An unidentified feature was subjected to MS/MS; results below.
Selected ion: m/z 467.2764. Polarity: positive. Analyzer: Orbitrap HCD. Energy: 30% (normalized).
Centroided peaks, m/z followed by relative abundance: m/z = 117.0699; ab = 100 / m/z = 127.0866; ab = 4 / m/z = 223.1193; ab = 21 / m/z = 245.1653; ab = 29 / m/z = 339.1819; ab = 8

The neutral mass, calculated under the [M+H]+ assumption, is 467.2764 - 1.0073 = 466.2691 Da.
How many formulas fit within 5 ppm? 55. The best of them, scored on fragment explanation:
C25H34N6O3 -0.2 ppm, 100%
C25H42N2O2S2 +0.8 ppm, 100%
C20H35ClN10O +1.6 ppm, 100%
Candidate C25H34N6O3 preferred (-0.2 ppm, RDBE 12); candidates such as C25H42N2O2S2 achieve the same coverage only with more heteroatom kinds.
Sub-formulas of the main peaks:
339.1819 C19H23N4O2+, loss of C6H12N2O
245.1653 C15H21N2O+, loss of C10H14N4O2
223.1193 C10H15N4O2+, loss of C15H20N2O
127.0866 C6H11N2O+, loss of C19H24N4O2
117.0699 C9H9+, loss of C16H26N6O3
Proposed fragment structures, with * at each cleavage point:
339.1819 *Cc1ccc(C(C)Nc2nccc(N3C(=O)OCC3C(C)C)n2)cc1
245.1653 *C(C)c1ccc(CN2CCN(C(C)=O)CC2)cc1
223.1193 *Nc1nccc(N2C(=O)OCC2C(C)C)n1
127.0866 *N1CCN(C(C)=O)CC1
So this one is Mutant IDH1 inhibitor, C25H34N6O3, with SMILES CC(=O)N1CCN(Cc2ccc(C(C)Nc3nccc(N4C(=O)OCC4C(C)C)n3)cc2)CC1.
